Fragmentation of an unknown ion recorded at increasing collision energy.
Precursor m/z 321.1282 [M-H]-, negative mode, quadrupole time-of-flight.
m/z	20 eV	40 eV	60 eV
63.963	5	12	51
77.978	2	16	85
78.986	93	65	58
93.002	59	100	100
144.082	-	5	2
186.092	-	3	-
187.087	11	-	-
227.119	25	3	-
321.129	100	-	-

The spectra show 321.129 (C16H21N2O3S-) as the strongest signal at low energy, with 93.002 (C2H5O2S-) taking its place at high energy.
1. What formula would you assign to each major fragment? 227.119 C14H15N2O-; 187.087 C11H11N2O-; 93.002 C2H5O2S-; 78.986 CH3O2S-; 77.978 CH2O2S-; 63.963 O2S-
2. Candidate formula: C16H22N2O3S
3. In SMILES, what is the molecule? CC(C)(CS(C)(=O)=O)NC(=O)c1ccc(C(C)(C)C#N)cc1
4. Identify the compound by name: 4-(1-cyano-1-methylethyl)-N-(1-methanesulfonyl-2-methylpropan-2-yl)benzamide
